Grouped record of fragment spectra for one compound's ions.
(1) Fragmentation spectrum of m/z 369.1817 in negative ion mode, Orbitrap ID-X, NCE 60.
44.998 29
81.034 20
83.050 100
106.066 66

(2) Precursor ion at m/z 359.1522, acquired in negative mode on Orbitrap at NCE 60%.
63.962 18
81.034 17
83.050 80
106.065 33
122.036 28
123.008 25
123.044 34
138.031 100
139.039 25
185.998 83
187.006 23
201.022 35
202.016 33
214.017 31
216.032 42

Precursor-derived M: 324.1835 from 369.1817 as [M+HCOO]-, 324.1828 from 359.1522 as [M+Cl]-.
{"formula": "C20H24N2O2", "fragments": "from the [M+HCOO]- precursor, 106.066 C7H8N-, 83.050 C5H7O-, 81.034 C5H5O-", "smiles": "c1c(C)cccc1NC(=O)CCCCC(=O)Nc1cccc(C)c1"}
